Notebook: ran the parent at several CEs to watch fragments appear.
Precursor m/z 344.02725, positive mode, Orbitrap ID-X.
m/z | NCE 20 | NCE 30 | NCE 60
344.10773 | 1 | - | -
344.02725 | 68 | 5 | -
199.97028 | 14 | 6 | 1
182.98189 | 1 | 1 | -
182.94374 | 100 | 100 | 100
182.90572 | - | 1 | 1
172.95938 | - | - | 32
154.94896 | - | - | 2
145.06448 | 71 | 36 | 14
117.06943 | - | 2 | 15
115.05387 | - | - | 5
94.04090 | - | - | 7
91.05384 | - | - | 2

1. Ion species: [M+H-H2O]+
2. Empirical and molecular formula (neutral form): C17H16BrNO3
3. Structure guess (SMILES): O=C(NCC1(O)CCOc2ccccc21)c1cccc(Br)c1
